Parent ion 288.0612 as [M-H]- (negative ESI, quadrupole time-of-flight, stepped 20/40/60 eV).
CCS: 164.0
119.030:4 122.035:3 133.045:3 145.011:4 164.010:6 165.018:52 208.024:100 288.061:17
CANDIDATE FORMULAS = C14H12FN3OS (-0.1 ppm), C12H17FNO2PS (-5.8 ppm), C7H17Cl2N5O3 (-8.2 ppm), C9H18F2NO3PS (-9.8 ppm); 41 CHNOPSFCl formulas within 10 ppm
FORMULA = C14H12FN3OS
RDBE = 10
NAME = 4-fluoro-N-[(1H-imidazol-2-yl)methyl]-3-methyl-1-benzothiophene-2-carboxamide
SMILES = Cc1c(C(=O)NCc2ncc[nH]2)sc2cccc(F)c12
